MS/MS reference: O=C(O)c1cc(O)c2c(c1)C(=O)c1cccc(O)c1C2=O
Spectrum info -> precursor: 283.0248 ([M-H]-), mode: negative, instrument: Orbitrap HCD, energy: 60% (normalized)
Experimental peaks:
{"mz": [139.0549,155.0499,167.0499,182.0370,183.0448,210.0315,211.0397,239.0336], "intensity": [4,3,6,8,100,4,21,3], "ion": ["","","C12H7O-","C12H6O2-","C12H7O2-","C13H6O3-","C13H7O3-","C14H7O4-"]}
